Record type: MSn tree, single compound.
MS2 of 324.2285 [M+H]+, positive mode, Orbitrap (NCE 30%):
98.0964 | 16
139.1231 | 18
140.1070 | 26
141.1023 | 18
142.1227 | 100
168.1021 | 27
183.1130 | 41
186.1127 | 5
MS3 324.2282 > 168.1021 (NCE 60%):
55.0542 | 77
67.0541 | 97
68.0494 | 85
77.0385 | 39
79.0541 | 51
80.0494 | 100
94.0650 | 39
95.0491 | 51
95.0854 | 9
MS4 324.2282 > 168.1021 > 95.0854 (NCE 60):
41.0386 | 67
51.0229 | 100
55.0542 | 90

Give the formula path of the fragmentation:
C17H30N3O3+ -(C8H16N2O)-> C9H14NO2+ -(C2H3NO2)-> C7H11+
Question: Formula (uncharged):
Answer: C17H29N3O3
Question: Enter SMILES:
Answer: CC(=O)N1CCC(NC(=O)N2CCC(C3CCOC3)C2)C(C)C1
